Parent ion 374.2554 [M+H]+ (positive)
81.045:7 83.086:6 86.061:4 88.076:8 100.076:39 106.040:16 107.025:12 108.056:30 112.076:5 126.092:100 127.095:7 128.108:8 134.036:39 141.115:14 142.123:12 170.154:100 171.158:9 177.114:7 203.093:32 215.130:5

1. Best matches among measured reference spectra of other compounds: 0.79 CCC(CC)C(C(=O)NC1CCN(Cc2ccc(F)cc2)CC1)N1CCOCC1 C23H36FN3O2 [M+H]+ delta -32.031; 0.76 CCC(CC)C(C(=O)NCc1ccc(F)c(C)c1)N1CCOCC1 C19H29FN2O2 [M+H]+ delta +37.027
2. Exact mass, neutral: 373.2478
3. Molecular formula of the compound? C20H31N5O2
4. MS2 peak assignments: 203.093 C10H11N4O+, 177.114 C9H13N4+, 170.154 C10H20NO+, 142.123 C8H16NO+, 128.108 C7H14NO+, 126.092 C7H12NO+, 100.076 C5H10NO+, 88.076 C4H10NO+
5. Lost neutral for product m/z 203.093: C10H21NO
6. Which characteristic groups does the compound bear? amide; tertiary amine; pyridine; morpholine
7. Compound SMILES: CCC(CC)C(C(=O)Nc1ccc2nnc(C(C)C)n2c1)N1CCOCC1
8. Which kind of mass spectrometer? Bruker timsTOF Pro 2
9. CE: 60 eV
10. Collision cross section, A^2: 201.7
